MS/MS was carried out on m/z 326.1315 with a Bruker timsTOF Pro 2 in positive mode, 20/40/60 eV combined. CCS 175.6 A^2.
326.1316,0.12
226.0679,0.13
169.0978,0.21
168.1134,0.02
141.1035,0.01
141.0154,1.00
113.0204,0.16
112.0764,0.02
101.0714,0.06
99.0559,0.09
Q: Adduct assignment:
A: [M+H]+
Q: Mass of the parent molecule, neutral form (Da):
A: 325.1238
Q: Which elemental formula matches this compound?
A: C15H17F2N3O3
Q: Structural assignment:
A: O=C1CN(C(=O)CCCNC(=O)c2ccc(F)cc2F)CCN1
